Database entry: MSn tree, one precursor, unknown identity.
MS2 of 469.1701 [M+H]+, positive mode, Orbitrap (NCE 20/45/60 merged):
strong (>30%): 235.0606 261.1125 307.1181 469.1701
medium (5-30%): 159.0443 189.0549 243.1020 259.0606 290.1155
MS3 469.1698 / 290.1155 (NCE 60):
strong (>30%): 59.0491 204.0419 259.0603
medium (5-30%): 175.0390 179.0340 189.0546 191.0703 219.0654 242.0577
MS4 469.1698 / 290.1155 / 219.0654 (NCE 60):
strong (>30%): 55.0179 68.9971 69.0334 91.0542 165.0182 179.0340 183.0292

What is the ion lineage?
C22H29O11+, minus C6H11O6 gives C16H18O5+, minus C4H7O gives C12H11O4+
Predicted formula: C22H28O11
Structural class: Organoheterocyclic compounds > Benzopyrans > 1-benzopyrans
Predicted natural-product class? Polyketides; Chromanes
Can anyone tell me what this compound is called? Prim-O-glucosylcimifugin
Connectivity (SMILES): COc1c2c(cc3oc(COC4OC(CO)C(O)C(O)C4O)cc(=O)c13)OC(C(C)(C)O)C2
